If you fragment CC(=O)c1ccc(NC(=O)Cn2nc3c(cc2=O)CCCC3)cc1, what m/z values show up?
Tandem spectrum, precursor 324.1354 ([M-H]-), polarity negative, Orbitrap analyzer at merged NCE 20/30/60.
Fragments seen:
| m/z | rel. int. |
|---|---|
| 163.087 | 999 |
| 324.134 | 744 |
| 135.068 | 193 |
| 136.076 | 186 |
| 134.060 | 98 |
| 149.047 | 66 |
| 41.998 | 45 |
| 150.055 | 40 |
| 108.045 | 39 |
| 149.071 | 30 |
